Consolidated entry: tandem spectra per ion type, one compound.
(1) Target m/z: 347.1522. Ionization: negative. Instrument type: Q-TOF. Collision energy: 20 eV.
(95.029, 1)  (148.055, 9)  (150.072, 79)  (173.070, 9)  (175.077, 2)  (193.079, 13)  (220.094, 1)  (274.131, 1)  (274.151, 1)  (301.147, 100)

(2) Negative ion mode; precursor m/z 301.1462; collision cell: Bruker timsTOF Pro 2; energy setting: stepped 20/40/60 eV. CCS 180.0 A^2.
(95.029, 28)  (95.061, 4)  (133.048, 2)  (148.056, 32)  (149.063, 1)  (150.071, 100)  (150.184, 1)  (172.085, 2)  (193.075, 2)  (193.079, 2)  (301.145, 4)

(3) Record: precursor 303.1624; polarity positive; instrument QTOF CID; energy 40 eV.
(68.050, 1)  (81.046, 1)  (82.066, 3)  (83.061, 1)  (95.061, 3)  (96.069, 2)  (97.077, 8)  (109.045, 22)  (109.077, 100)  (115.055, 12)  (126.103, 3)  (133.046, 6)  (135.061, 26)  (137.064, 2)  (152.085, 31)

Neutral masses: 302.1540 from 347.1522 as [M+HCOO]-, 302.1535 from 301.1462 as [M-H]-, 302.1551 from 303.1624 as [M+H]+.
1. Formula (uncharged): C16H19FN4O
2. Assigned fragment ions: from the [M+H]+ precursor, 135.061 C9H8F+, 133.046 C9H6F+, 126.103 C6H12N3+, 109.045 C7H6F+, 97.077 C5H9N2+
3. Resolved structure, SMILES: Cn1nccc1CCNC(=O)NC1CC1c1cccc(F)c1
